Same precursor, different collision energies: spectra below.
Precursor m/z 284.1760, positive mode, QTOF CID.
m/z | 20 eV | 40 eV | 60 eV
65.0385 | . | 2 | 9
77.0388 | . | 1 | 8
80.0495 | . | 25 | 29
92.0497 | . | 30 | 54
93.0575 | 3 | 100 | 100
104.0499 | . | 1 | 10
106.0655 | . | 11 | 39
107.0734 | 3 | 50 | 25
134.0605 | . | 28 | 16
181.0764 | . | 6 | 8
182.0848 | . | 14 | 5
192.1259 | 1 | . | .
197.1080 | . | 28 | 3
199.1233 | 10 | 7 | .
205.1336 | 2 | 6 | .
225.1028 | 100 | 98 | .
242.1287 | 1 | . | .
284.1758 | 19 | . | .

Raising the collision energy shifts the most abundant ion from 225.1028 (C14H13N2O+) to 93.0575 (C6H7N+).
adduct: [M+H]+
fragments: 225.1028 C14H13N2O+, 199.1233 C13H15N2+, 197.1080 C13H13N2+, 182.0848 C12H10N2+, 134.0605 C8H8NO+, 107.0734 C7H9N+, 106.0655 C7H8N+, 93.0575 C6H7N+
formula: C17H21N3O
smiles: Cc1cc(NCc2ccncc2)ccc1C(=O)NC(C)C
